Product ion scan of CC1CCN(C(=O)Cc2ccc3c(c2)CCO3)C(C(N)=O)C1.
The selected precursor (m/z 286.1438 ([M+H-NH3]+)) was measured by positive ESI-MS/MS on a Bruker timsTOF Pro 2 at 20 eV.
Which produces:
98.097	100 C6H12N+
133.066	14 C9H9O+
149.024	4
258.150	37 C16H20NO2+
286.145	8 C17H20NO3+
Collision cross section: 174.4
